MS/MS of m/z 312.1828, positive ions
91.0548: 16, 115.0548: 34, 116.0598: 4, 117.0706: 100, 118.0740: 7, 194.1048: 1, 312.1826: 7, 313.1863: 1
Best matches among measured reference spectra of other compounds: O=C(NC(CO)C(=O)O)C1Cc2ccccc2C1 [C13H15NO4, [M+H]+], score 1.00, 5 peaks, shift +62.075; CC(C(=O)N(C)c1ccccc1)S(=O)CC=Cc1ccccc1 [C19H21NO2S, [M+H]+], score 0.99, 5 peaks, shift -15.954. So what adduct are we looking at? [M+H]+. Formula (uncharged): C17H21N5O. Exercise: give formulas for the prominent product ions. 117.0706 C9H9+, 115.0548 C9H7+, 91.0548 C7H7+. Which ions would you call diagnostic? 91.0548 = benzyl/tropylium. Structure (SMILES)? NC(=O)c1ncn(C2CCCN(CC=Cc3ccccc3)C2)n1. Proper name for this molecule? 1-[1-(3-phenylprop-2-en-1-yl)piperidin-3-yl]-1H-1,2,4-triazole-3-carboxamide. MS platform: Bruker timsTOF Pro 2. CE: 20/40/60 eV combined. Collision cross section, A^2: 179.2.
